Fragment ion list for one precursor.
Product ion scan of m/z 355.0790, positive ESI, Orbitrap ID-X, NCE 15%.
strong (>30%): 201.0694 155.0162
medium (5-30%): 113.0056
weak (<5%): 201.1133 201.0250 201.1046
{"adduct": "[M+H]+", "neutral_mass": "354.0708", "precursor_ion": "C15H19N2O4S2+", "fragments": "201.0694 C8H13N2O2S+, 155.0162 C7H7O2S+, 113.0056 C5H5OS+", "formula": "C15H18N2O4S2", "rdbe": "8", "smiles": "CN(C)c1cccc(S(=O)(=O)NC(CC(=O)O)c2cccs2)c1"}
